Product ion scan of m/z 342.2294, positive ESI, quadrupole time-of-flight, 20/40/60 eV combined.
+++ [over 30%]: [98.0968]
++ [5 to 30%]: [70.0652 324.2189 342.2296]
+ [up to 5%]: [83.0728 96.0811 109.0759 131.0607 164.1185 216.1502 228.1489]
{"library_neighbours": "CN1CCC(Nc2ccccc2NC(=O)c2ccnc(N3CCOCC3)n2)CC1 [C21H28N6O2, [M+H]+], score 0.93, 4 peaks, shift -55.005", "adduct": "[M+H]+", "candidate_formulas": "C19H27N5O (+1.7 ppm), C16H28FN5O2 (-1.7 ppm), C14H27F4N5 (+5.5 ppm), C12H32N5O4P (+8.6 ppm), C19H32FNOS (+9.6 ppm); 18 CHNOPSFCl formulas within 10 ppm", "formula": "C19H27N5O", "groups": "amide, tertiary amine, aniline nitrogen, benzene ring, piperidine, pyrazole", "smiles": "Cc1cc(C)n(CC(=O)Nc2ccccc2NC2CCN(C)CC2)n1"}
